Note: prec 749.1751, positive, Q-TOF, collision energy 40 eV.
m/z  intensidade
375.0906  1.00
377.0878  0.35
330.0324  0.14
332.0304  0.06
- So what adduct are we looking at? [2M+H]+
- what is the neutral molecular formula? C19H16ClFN2O3
